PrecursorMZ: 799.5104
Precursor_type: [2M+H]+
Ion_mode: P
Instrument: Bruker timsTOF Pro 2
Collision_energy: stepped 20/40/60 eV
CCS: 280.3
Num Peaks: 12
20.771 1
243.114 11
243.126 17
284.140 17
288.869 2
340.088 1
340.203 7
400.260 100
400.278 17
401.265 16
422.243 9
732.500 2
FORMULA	C23H33N3O3
FRAGMENTS	400.260 C23H34N3O3+, 340.203 C20H26N3O2+, 284.140 C16H18N3O2+, 243.114 C14H15N2O2+
RDBE	9
SMILES	c1cccc(-n2cc(OCC(C)C)c(C(=O)N3CCCC(OCCC)CC3)n2)c1
